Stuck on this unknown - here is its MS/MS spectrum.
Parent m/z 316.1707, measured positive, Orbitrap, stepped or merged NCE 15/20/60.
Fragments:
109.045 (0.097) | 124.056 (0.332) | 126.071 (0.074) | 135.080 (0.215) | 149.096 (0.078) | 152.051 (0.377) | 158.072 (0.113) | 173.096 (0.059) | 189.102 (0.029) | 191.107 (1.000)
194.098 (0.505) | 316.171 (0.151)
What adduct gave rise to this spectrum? [M+H]+
State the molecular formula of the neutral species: C19H22FNO2
2D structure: COc1ccc(CCCC(=O)Nc2cccc(F)c2C)c(C)c1
What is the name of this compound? N-(3-fluoro-2-methylphenyl)-4-(4-methoxy-2-methylphenyl)butanamide
